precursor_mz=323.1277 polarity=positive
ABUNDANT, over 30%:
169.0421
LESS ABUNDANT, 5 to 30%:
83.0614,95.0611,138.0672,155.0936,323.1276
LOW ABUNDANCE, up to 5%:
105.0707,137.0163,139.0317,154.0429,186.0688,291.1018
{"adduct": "[M+H]+", "neutral_mass": "322.1197", "formula": "C15H19ClN4O2", "neutral_losses": "CH4O (methanol) to 291.1018", "smiles": "COCC(NC(=O)NCc1ccnn1C)c1ccc(Cl)cc1", "name": "1-[1-(4-chlorophenyl)-2-methoxyethyl]-3-[(1-methyl-1H-pyrazol-5-yl)methyl]urea", "instrument": "Bruker timsTOF Pro 2", "collision_energy": "20 eV", "ccs": "177.5"}
